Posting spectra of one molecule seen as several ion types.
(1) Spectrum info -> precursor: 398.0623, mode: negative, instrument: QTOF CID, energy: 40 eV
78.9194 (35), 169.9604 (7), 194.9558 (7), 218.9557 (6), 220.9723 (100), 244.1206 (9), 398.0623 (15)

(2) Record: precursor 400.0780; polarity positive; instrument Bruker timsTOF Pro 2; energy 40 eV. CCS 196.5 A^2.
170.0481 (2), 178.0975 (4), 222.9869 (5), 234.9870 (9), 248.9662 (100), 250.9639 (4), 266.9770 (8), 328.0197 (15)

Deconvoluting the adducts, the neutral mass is 399.0696 from 398.0623 as [M-H]-, 399.0707 from 400.0780 as [M+H]+.
Which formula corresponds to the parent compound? C18H18BrN5O. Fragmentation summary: from the [M+H]+ precursor, 328.0197 C14H11BrN5+, 248.9662 C10H6BrN2O+, 222.9869 C9H8BrN2+, 178.0975 C9H12N3O+. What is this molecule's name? 1-(4-bromophenyl)-N-[1-(cyclopropylmethyl)-4-methyl-1H-pyrazol-5-yl]-1H-imidazole-4-carboxamide. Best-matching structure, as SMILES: Cc1cnn(CC2CC2)c1NC(=O)c1cn(-c2ccc(Br)cc2)cn1.
